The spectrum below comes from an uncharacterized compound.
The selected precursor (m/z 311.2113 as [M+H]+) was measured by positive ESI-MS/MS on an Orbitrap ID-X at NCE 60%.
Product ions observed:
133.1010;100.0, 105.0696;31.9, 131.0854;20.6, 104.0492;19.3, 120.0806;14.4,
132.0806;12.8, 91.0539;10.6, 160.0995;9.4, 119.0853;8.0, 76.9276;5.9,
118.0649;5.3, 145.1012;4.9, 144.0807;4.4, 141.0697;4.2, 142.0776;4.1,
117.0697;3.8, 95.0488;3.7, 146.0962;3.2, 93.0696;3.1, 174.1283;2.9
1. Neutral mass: 310.2045
2. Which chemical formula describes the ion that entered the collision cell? C20H27N2O+
3. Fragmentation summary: 133.1010 C10H13+; 131.0854 C10H11+; 120.0806 C8H10N+; 105.0696 C8H9+; 104.0492 C7H6N+
4. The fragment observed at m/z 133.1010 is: C10H13+
5. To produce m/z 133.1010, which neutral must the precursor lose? C10H14N2O
6. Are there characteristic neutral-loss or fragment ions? 91.0539 = benzyl/tropylium
7. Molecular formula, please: C20H26N2O
8. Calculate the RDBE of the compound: 9
9. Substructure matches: alcohol; tertiary amine; aniline nitrogen; benzene ring; piperazine
10. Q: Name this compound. 1-(2,4-DIMETHYLPHENYL)-2-(4-PHENYLPIPERAZIN-1-YL)ETHAN-1-OL
11. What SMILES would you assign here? Cc1ccc(C(O)CN2CCN(c3ccccc3)CC2)c(C)c1
